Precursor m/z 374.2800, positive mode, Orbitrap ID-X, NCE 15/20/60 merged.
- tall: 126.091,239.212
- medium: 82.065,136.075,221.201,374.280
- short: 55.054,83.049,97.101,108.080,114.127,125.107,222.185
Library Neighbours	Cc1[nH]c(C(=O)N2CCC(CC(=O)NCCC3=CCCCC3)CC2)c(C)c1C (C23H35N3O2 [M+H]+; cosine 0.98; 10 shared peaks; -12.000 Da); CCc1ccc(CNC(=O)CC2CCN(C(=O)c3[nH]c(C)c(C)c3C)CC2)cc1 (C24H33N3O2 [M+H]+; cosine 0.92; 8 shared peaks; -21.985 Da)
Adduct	[M+H]+
Neutral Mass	373.2729
Candidate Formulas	C22H35N3O2 (-0.5 ppm), C17H36ClN7 (+1.7 ppm), C15H35N9S (-2.4 ppm), C19H36FN3O3 (-3.6 ppm), C20H40NO3P (-5.0 ppm); 8 CHNOPSFCl formulas within 5 ppm
Formula	C22H35N3O2
Fragments	239.212 C14H27N2O+; 126.091 C7H12NO+; 82.065 C5H8N+
Smiles	Cc1[nH]c(C(=O)N2CCC(CC(=O)NC3CCCCCC3)CC2)c(C)c1C
